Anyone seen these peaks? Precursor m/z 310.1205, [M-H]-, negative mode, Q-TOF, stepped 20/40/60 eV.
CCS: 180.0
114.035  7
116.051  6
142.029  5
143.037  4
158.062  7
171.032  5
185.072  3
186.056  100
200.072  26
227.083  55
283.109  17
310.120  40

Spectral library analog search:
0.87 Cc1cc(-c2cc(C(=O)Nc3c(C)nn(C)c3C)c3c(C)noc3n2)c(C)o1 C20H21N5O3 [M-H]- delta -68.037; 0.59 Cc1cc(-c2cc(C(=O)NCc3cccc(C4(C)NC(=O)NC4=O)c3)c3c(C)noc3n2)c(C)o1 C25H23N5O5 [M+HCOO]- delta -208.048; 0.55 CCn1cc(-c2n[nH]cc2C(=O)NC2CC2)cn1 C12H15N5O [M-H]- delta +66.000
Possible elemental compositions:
C14H18FN3O4 (-1.2 ppm), C17H17N3O3 (+2.5 ppm), C16H22ClNO3 (-3.4 ppm), C17H17F4N (-6.2 ppm); 36 CHNOPSFCl formulas within 10 ppm
Q: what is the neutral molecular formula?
C17H17N3O3
Which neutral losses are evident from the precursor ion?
CHN (hydrogen cyanide) to 283.109
Contained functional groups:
amide, pyridine, furan
Suggested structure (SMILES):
Cc1cc(-c2cc(C(=O)NC3CC3)c3c(C)noc3n2)c(C)o1
